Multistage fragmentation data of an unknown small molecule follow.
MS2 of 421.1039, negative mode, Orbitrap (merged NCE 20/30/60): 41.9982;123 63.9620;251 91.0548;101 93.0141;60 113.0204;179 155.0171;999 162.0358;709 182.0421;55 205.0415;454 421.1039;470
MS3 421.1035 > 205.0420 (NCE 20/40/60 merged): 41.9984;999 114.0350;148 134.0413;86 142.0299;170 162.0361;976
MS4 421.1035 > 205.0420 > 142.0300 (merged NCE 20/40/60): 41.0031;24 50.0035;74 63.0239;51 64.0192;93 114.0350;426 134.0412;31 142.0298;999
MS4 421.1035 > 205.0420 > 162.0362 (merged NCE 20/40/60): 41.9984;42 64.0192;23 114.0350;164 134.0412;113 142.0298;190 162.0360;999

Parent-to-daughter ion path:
C20H19F2N2O4S- -(C10H13FO2S)-> C10H6FN2O2- -(CH2FNO)-> C9H4NO-
C20H19F2N2O4S- -(C10H13FO2S)-> C10H6FN2O2- -(CHNO)-> C9H5FNO-
ADDUCT: [M-H]-
FORMULA: C20H20F2N2O4S
SMILES: Cc1ccc(S(=O)(=O)CCCN2C(=O)NC(C)(c3ccc(F)cc3F)C2=O)cc1
